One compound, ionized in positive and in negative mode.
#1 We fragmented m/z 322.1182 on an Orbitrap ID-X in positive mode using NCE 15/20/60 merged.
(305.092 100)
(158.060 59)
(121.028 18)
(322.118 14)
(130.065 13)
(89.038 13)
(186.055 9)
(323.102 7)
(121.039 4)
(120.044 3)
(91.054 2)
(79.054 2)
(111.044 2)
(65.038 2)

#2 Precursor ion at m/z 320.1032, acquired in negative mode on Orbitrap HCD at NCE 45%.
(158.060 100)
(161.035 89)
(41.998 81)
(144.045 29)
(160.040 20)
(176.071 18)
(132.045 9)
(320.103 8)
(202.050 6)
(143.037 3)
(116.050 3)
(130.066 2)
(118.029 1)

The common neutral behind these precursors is 321.1109 from 322.1182 as [M+H]+; 321.1105 from 320.1032 as [M-H]-.
1. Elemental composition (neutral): C18H15N3O3
2. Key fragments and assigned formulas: from the [M-H]- precursor, 161.035 C8H5N2O2-, 158.060 C10H8NO-, 144.045 C9H6NO-, 132.045 C8H6NO-, 41.998 CNO-
3. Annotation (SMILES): Cn1c(=O)cc(C(=O)Nc2ccc(C(N)=O)cc2)c2ccccc21
